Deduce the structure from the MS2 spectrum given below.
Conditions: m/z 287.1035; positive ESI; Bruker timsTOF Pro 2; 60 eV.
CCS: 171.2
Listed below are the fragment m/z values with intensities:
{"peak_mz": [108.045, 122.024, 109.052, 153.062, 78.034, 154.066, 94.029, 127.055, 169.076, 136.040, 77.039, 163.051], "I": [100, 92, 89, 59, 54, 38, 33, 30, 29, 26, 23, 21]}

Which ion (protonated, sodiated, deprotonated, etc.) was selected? [M+H]+
Molecular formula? C15H14N2O4
Assigned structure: c1cccc(C(NC(=O)c2ccc(OC)nc2)C(=O)O)c1
